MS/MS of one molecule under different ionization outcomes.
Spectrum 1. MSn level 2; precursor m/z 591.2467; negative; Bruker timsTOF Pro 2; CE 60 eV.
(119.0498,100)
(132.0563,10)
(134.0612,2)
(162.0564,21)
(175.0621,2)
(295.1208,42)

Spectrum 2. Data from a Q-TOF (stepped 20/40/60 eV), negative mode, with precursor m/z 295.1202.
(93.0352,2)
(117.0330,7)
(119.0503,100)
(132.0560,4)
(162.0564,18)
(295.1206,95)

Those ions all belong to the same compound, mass 296.1270 from 591.2467 as [2M-H]-; 296.1275 from 295.1202 as [M-H]-.
Q: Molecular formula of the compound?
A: C16H16N4O2
Q: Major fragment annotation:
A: from the [M-H]- precursor, 162.0564 C9H8NO2-; 132.0560 C7H6N3-; 119.0503 C8H7O-; 117.0330 C8H5O-
Q: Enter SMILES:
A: c1nc2c(C(=O)NC(C)c3cccc(O)c3)ccnc2n1C
